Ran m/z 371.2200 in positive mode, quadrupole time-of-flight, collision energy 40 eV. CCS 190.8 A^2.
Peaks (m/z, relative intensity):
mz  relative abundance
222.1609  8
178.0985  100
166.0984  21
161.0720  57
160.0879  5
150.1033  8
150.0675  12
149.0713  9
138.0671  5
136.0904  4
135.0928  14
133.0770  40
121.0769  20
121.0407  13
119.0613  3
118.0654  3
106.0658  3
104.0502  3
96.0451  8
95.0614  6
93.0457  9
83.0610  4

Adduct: [M+H]+
Formula: C19H26N6O2
Smiles: Cc1cnc(C(=O)NCC2CC(=O)N(C(C)(C)C)C2c2cnn(C)c2)cn1
